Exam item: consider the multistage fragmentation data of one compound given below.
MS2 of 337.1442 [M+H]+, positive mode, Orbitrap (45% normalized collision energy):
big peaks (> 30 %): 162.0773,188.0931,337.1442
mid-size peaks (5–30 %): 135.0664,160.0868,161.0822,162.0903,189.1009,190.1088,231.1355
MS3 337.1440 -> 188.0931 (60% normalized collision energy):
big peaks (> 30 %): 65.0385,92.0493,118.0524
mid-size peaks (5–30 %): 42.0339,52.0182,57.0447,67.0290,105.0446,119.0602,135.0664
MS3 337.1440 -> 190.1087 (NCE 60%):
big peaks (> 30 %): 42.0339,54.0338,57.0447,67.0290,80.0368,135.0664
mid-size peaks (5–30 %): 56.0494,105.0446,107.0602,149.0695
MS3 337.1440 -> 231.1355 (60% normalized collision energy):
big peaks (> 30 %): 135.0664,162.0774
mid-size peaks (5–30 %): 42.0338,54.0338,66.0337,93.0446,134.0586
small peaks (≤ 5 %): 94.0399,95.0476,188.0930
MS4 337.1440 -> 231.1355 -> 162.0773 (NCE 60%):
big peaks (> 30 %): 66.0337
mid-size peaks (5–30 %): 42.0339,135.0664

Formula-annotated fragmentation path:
C14H21N6O2S+ -(C5H11NO2S)-> C9H10N5+
C14H21N6O2S+ -(C5H9NO2S)-> C9H12N5+
C14H21N6O2S+ -(C3H6O2S)-> C11H15N6+ -(C4H7N)-> C7H8N5+
{"formula": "C14H20N6O2S", "smiles": "Cc1nnc2ccc(N3CC(CN(C)S(=O)(=O)C4CC4)C3)nn12"}
